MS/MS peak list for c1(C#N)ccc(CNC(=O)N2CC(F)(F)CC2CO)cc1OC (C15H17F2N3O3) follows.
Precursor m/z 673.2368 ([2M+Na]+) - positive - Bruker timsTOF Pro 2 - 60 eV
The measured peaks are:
138.073 999 C5H10F2NO+
153.010 544
73.047 212
120.060 156 C5H8F2N+
174.109 145
Ion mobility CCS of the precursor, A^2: 234.6
